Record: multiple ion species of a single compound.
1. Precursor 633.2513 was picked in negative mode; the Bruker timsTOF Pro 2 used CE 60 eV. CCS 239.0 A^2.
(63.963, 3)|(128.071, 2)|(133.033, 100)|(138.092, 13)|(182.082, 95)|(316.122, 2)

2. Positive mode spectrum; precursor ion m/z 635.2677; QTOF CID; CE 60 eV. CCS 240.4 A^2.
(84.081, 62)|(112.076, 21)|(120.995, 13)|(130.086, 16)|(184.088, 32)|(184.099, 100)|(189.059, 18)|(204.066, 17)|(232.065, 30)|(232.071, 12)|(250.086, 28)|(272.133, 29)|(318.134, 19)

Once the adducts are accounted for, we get 317.1293 from 633.2513 as [2M-H]-, 317.1302 from 635.2677 as [2M+H]+.
Formula: C14H23NO5S
Fragments: from the [2M+H]+ precursor, 189.059 C8H13O3S+; 130.086 C6H12NO2+; 120.995 C3H5O3S+; 112.076 C6H10NO+; 84.081 C5H10N+
Smiles: C(=O)(CCS(=O)(=O)C1CCCC1)N1CCC(C)(C(=O)O)C1
